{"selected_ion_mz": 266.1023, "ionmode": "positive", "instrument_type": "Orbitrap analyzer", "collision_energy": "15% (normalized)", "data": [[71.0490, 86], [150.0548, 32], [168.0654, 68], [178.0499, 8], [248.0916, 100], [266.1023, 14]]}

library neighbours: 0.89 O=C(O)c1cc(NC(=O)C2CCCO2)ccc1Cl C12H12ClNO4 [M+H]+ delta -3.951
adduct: [M+H]+
neutral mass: 265.0950
formula: C13H15NO5
neutral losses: H2O (water) to 248.0916
smiles: COc1ccc(NC(=O)C2CCCO2)c(C(=O)O)c1
name: 5-methoxy-2-[(2S)-oxolane-2-amido]benzoic acid
